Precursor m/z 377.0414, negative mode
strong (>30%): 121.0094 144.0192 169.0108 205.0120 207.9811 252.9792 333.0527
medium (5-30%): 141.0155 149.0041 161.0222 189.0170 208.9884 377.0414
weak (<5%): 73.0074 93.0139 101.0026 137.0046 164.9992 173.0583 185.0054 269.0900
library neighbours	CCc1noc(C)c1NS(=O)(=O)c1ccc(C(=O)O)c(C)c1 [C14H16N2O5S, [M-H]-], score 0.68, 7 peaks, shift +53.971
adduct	[M-H]-
candidate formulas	C11H11F5N2O7 (+0.1 ppm), C14H13F3N2O5S (-2.8 ppm), C13H19F4O2PS2 (-3.6 ppm); 190 CHNOPSFCl formulas within 10 ppm
formula	C14H13F3N2O5S
fragments	333.0527 C13H12F3N2O3S-; 252.9792 C8H4F3O4S-; 169.0108 C8H3F2O2-
smiles	CCc1onc(C)c1NS(=O)(=O)c1ccc(C(=O)O)c(C(F)(F)F)c1
name	4-[(5-ethyl-3-methyl-1,2-oxazol-4-yl)sulfamoyl]-2-(trifluoromethyl)benzoic acid
instrument	Bruker timsTOF Pro 2
collision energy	20/40/60 eV combined
ccs	173.9
